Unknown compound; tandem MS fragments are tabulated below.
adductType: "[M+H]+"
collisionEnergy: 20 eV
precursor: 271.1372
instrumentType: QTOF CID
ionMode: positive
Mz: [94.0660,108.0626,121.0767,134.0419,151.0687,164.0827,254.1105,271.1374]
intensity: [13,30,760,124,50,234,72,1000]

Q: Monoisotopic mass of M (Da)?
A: 270.1292
Q: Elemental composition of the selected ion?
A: C12H17F2N4O+
Q: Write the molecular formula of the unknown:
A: C12H16F2N4O
Q: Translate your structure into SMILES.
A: O=C(NC1CCc2[nH]ncc2C1)N1CCC(F)(F)C1
